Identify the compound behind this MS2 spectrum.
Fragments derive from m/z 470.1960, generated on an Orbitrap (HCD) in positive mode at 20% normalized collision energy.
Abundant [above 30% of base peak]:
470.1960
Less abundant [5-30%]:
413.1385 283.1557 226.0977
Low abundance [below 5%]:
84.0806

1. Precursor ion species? [M+H]+
2. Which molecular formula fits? C24H28ClN5O3
3. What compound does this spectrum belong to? 1-(5-chloro-2,4-dimethoxyphenyl)-3-[4-methyl-2-(4-methylpiperazin-1-yl)quinolin-6-yl]urea
4. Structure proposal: COc1cc(OC)c(NC(=O)Nc2ccc3nc(N4CCN(C)CC4)cc(C)c3c2)cc1Cl
